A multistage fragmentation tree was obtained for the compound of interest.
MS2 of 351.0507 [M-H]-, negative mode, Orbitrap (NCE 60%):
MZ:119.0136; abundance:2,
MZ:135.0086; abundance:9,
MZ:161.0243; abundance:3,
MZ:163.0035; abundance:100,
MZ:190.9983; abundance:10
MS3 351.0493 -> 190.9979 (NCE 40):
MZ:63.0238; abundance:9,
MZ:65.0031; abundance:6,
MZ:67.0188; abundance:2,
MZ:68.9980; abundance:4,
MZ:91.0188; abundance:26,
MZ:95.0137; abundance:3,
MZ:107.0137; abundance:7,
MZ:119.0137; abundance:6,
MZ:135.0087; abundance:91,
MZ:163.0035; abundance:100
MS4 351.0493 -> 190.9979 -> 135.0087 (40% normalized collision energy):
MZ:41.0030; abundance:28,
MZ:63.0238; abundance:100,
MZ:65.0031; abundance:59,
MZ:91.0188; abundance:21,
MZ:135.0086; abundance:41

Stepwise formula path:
C19H11O7- -(C10H8O2)-> C9H3O5- -(C2O2)-> C7H3O3-
FORMULA: C19H12O7
CLASS: Phenylpropanoids and polyketides > Coumarins and derivatives > Hydroxycoumarins
NP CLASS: Shikimates and Phenylpropanoids > Coumarins
SMILES: COc1cc2cc(Oc3ccc4ccc(=O)oc4c3)c(=O)oc2cc1O
NAME: Daphnoretin
REPORTED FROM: Wikstroemia indica, Stellera chamaejasme, Securigera varia and 32 more
